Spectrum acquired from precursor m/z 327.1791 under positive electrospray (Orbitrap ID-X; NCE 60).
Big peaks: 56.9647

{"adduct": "[M+Na]+", "formula": "C16H24N4O2"}
